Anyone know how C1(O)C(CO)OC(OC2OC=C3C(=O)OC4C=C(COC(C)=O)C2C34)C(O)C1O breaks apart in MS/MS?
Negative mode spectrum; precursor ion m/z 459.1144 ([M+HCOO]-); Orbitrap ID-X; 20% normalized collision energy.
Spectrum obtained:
mid-size peaks: 191.0347 459.1114
big peaks: 44.9978 147.0448 413.1079
